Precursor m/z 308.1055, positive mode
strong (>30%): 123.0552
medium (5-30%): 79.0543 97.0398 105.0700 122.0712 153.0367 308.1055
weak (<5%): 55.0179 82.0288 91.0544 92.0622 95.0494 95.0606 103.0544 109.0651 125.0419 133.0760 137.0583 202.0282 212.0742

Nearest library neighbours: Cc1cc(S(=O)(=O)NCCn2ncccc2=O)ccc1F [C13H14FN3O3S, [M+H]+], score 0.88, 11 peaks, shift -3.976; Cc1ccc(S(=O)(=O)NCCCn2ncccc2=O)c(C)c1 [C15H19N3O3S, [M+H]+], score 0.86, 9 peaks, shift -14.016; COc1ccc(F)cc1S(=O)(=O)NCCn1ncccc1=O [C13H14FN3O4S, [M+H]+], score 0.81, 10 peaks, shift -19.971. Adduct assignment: [M+H]+. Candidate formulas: C15H10FN7 (+0.2 ppm), C14H17N3O3S (-2.7 ppm), C14H20ClF2NS (+3.0 ppm); 23 CHNOPSFCl formulas within 5 ppm. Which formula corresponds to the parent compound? C14H17N3O3S. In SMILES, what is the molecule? Cc1ccc(C)c(S(=O)(=O)NCCn2ncccc2=O)c1. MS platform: Orbitrap ID-X. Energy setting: merged NCE 20/30/60.
